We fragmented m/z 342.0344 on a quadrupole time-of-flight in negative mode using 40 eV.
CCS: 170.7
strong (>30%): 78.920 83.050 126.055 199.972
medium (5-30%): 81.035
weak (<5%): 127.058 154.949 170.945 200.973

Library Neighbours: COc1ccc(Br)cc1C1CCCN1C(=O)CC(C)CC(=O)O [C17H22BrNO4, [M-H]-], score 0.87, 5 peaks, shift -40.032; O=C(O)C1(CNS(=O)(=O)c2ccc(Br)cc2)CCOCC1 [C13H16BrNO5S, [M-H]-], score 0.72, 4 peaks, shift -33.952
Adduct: [M-H]-
Neutral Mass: 343.0419
Formula: C14H18BrNO4
Precursor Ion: C14H17BrNO4-
Diagnostic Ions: 78.920 = bromide
Groups: carboxylic acid, amide, methoxy, benzene ring, aryl bromide
Smiles: COc1ccc(Br)cc1CNC(=O)CCCCC(=O)O
